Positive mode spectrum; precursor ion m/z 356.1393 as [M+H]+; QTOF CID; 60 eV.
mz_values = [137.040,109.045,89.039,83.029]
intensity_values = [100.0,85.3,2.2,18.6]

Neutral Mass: 355.1308
Fragments: 137.040 C8H6FO+, 109.045 C7H6F+
Diagnostic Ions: 109.045 = fluorobenzyl
Formula: C17H17F4N3O
Rdbe: 9
Groups: amide; benzene ring; piperidine; imidazole; trifluoromethyl; aryl fluoride
Smiles: n1cc(C(F)(F)F)[nH]c1C1CCCN(C(=O)c2cc(C)ccc2F)C1
